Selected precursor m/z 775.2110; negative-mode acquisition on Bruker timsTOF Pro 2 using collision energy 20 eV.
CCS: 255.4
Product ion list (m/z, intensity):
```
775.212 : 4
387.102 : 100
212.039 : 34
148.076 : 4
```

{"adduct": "[2M-H]-", "formula": "C19H20N2O5S", "groups": "carboxylic acid, amide, sulfonamide, benzene ring", "smiles": "CNC(=O)c1ccc(CS(=O)(=O)N2CCc3ccccc3C2C(=O)O)cc1"}
